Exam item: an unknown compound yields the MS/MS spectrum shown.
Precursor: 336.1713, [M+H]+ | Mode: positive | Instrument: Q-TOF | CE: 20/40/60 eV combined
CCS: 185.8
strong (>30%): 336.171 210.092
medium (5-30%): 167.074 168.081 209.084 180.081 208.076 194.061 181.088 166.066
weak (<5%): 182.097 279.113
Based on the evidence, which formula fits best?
C20H21N3O2
Substructures:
amide, tertiary amine, benzene ring, pyridine, piperazine, furan
Output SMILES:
Cc1ccc(-c2cc(C(=O)N3CCN(C)CC3)c3ccccc3n2)o1
